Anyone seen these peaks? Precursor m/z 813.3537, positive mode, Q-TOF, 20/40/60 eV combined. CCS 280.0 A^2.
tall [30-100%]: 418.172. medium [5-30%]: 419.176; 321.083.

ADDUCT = [2M+Na]+
FORMULA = C20H24F3N3O2
PRECURSOR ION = C40H48F6N6NaO4+
